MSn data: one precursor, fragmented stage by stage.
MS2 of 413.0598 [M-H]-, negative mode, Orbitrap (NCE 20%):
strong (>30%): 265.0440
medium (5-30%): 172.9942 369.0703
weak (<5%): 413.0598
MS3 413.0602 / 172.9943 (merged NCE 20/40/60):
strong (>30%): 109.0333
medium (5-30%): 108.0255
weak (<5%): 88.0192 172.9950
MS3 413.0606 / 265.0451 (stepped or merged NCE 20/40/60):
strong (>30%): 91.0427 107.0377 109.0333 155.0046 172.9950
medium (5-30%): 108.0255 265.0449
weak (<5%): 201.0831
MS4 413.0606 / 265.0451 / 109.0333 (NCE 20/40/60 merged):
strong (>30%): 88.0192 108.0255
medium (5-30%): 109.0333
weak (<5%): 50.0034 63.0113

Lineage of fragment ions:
C20H14FN2O5S-, minus C8H4O3 gives C12H10FN2O2S-
Question: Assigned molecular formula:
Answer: C20H15FN2O5S
Question: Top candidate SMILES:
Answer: O=C(O)c1ccccc1C(=O)Nc1ccc(S(=O)(=O)Nc2ccc(F)cc2)cc1
